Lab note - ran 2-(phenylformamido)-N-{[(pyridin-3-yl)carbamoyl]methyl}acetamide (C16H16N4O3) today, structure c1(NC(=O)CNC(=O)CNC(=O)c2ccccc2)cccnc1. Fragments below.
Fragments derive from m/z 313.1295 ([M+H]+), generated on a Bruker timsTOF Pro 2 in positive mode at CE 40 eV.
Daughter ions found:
77.0387 / 235 | 95.0606 / 197 | 105.0339 / 999 | 107.0608 / 121 | 134.0601 / 43 | 135.0558 / 20 | 152.0824 / 109
Ion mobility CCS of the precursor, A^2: 174.3
